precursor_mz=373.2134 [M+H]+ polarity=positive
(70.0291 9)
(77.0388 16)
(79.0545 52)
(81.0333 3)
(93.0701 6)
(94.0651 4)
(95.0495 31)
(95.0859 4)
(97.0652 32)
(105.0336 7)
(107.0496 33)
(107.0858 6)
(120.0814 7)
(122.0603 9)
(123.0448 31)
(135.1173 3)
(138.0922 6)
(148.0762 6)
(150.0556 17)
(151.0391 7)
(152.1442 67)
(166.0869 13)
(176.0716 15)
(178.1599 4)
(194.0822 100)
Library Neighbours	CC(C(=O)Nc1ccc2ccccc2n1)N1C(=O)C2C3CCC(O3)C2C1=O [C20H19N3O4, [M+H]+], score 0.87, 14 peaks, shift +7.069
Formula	C21H28N2O4
Fragments	194.0822 C10H12NO3+; 152.1442 C10H18N+; 107.0496 C7H7O+; 97.0652 C6H9O+; 79.0545 C6H7+
Smiles	CC(C(=O)N1CC2C3CCC(C3)C2(C)C1)N1C(=O)C2C3CCC(O3)C2C1=O
Instrument	Bruker timsTOF Pro 2
Collision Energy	60 eV
Ccs	187.2
